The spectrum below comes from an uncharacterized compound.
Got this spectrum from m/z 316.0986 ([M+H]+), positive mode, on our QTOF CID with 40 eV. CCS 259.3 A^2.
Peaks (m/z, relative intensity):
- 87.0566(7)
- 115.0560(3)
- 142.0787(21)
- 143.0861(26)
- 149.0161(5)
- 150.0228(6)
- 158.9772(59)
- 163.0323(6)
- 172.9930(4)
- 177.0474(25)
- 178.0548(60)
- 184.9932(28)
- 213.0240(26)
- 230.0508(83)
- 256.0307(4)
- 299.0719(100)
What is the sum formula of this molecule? C14H19Cl2N3O
Identify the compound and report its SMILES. NCCNC(=O)N1CCC(c2c(Cl)cccc2Cl)CC1
Title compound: N-(2-aminoethyl)-4-(2,6-dichlorophenyl)piperidine-1-carboxamide
